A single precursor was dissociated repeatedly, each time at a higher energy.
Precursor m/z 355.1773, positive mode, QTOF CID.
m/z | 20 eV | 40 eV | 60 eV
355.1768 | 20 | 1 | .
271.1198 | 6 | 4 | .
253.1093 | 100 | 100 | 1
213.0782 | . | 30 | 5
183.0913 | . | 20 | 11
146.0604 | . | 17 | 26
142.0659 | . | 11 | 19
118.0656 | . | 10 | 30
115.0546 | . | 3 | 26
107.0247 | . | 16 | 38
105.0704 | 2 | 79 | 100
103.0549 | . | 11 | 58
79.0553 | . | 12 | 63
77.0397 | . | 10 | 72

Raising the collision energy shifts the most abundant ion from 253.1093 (C14H13N4O+) to 105.0704 (C8H9+).
1. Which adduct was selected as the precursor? [M+H]+
2. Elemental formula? C19H22N4O3
3. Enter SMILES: Cc1noc2ncnc(NCc3cccc(COC4CCOCC4)c3)c12
